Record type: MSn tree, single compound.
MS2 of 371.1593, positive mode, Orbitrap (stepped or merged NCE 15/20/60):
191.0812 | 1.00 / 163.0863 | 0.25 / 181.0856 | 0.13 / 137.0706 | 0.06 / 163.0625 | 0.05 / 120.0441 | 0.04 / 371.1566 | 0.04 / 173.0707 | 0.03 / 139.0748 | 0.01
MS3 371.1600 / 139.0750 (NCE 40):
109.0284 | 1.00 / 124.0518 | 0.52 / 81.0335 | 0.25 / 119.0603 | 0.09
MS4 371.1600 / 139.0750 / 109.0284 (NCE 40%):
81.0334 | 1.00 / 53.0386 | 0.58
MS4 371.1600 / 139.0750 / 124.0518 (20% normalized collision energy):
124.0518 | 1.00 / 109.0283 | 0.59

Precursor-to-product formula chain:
C20H23N2O5+, minus C12H12N2O3 gives C8H11O2+, minus C2H6 gives C6H5O2+
C20H23N2O5+, minus C12H12N2O3 gives C8H11O2+, minus CH3 gives C7H8O2+
Question: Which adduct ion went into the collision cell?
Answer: [M+H]+
Question: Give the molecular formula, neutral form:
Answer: C20H22N2O5
Question: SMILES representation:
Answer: COc1cc(C(=O)CCNc2ccc3c(c2)OC(C)C(=O)N3)ccc1OC
